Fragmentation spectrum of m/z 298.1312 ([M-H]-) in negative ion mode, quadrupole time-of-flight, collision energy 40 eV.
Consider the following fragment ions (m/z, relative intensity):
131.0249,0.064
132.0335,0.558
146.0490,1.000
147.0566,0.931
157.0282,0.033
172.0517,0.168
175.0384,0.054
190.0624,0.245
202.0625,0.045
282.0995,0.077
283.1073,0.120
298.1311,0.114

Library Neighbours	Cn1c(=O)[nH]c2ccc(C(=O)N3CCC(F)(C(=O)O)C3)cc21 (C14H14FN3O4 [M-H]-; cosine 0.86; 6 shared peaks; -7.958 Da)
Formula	C15H17N5O2
Fragments	190.0624 C9H8N3O2-; 172.0517 C9H6N3O-; 147.0566 C8H7N2O-
Smiles	Cc1c(CNC(=O)c2ccc3c(c2)[nH]c(=O)n3C)cnn1C
